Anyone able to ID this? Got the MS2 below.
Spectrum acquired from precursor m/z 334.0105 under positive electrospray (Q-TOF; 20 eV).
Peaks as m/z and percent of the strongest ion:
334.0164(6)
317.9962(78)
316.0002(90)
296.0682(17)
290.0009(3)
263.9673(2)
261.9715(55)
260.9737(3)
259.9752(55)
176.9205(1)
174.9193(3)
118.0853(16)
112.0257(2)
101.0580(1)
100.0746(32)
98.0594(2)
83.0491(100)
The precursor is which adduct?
[M+H]+
What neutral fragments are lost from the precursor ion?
H2O (water) to 316.0002
Which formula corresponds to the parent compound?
C12H16BrNO3S
RDB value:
5
Best-matching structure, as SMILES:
CC(NC(=O)CCc1cc(Br)cs1)C(C)C(=O)O
